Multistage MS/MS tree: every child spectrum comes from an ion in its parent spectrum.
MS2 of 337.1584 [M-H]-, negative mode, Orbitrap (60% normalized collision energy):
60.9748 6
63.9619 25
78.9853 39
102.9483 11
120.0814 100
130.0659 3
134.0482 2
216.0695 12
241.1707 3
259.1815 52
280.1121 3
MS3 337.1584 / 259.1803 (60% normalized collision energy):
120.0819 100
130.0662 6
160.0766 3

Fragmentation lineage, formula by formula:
C17H25N2O3S-, minus CH2O2S gives C16H23N2O-
1. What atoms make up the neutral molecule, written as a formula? C17H26N2O3S
2. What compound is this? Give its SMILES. Cc1ccc(C)c(NC(=O)CN(C2CCCCC2)S(C)(=O)=O)c1
